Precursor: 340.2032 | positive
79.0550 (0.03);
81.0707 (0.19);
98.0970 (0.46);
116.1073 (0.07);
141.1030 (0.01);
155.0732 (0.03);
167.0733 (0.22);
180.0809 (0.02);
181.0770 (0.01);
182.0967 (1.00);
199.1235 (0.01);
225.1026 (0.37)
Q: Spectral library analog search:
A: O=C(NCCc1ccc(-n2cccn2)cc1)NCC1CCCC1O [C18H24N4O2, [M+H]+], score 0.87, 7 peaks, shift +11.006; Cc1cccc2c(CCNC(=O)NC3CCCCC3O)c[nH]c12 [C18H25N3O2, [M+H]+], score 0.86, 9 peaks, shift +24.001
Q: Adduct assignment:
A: [M+H]+
Q: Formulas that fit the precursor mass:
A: C17H26FN3O3 (+0.3 ppm), C20H25N3O2 (+3.7 ppm), C12H30ClN7S (-3.7 ppm); 27 CHNOPSFCl formulas within 10 ppm
Q: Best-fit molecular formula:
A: C20H25N3O2
Q: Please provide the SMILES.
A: CC(NC(=O)NC1CCCCC1O)c1ccc(-c2cccnc2)cc1
Q: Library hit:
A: 3-(2-hydroxycyclohexyl)-1-{1-[4-(pyridin-3-yl)phenyl]ethyl}urea
Q: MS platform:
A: Bruker timsTOF Pro 2
Q: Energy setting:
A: 40 eV
Q: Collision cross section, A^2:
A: 187.8
